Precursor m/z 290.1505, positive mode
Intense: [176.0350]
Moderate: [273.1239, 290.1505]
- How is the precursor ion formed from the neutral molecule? [M+H]+
- Formulas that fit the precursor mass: C15H19N3O3 (+2.0 ppm), C10H20ClN7O (+5.0 ppm), C15H22ClF2N (+8.1 ppm); 19 CHNOPSFCl formulas within 10 ppm
- Give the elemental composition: C15H19N3O3
- Which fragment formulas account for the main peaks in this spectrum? 273.1239 C15H17N2O3+, 176.0350 C9H6NO3+
- Report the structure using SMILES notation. C(=O)(c1cccc2c1OCC(=O)N2)N1CCC(N)C(C)C1
- What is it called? 8-(4-amino-3-methylpiperidine-1-carbonyl)-3,4-dihydro-2H-1,4-benzoxazin-3-one
- Instrument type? Bruker timsTOF Pro 2
- Energy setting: 20 eV
- CCS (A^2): 167.7
